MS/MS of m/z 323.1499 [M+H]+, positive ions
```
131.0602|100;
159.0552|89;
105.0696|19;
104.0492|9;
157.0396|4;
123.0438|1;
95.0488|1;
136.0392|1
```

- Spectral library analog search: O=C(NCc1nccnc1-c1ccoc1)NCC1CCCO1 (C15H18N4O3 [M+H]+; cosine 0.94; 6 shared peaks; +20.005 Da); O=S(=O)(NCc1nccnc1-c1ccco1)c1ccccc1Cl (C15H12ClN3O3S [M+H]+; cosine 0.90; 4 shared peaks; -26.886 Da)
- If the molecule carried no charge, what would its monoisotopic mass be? 322.1430
- Give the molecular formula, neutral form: C18H18N4O2
- Seeing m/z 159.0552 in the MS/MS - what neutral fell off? C9H12N2O
- Structure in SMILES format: O=C(NCCc1ccccc1)NCc1nccnc1-c1ccoc1
- So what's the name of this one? 3-{[3-(furan-3-yl)pyrazin-2-yl]methyl}-1-(2-phenylethyl)urea
- Instrument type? Orbitrap ID-X
- CE: NCE 60%
